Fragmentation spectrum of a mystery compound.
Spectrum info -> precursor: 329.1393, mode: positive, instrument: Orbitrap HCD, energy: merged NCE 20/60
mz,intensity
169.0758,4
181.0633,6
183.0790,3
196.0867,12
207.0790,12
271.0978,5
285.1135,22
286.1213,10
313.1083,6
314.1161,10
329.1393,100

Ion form [M+H]+; neutral M computed as 329.1393 - 1.0073 = 328.1320.
Against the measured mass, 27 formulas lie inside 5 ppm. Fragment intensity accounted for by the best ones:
C10H14F2N10O 0.0 ppm, 100%
C12H17F5N4O -0.7 ppm, 82%
C20H16N4O -1.2 ppm, 100%
C13H13FN10 +3.5 ppm, 82%
Fragment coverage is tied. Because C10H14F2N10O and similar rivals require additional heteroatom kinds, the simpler C20H16N4O is chosen (-1.2 ppm; RDBE 15).
Consistent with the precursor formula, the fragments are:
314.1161 C19H14N4O+, loss of a methyl radical (CH3)
313.1083 C19H13N4O+, loss of CH4
285.1135 C18H13N4+, loss of C2H4O
271.0978 C17H11N4+, loss of C3H6O
207.0790 C13H9N3+, loss of C7H8NO
196.0867 C12H10N3+, loss of C8H7NO
Portions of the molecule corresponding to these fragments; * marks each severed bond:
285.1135 *c1cccc(Nc2cc(*)c(C#N)c3nc4ccccc4n23)c1
207.0790 *c1cc(C)c(C#N)c2nc3ccccc3n12
196.0867 *Nc1cc(C)c(*)c2nc3ccccc3n12
Output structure COc1cccc(Nc2cc(C)c(C#N)c3nc4ccccc4n23)c1, formula C20H16N4O.
